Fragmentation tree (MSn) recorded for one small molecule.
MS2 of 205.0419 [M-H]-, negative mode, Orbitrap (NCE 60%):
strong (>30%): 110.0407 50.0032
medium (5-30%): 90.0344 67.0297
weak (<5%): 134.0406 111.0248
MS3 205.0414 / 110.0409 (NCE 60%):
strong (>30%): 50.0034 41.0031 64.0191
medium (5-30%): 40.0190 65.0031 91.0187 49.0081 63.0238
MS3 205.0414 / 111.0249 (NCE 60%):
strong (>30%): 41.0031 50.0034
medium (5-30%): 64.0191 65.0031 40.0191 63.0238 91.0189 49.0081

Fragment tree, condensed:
C10H6FN2O2-, minus C4H2N2O gives C6H4FO-
{"formula": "C10H7FN2O2", "smiles": "O=C(O)c1cc(F)ccc1-n1ccnc1", "name": "5-fluoro-2-(1H-imidazol-1-yl)benzoic acid"}
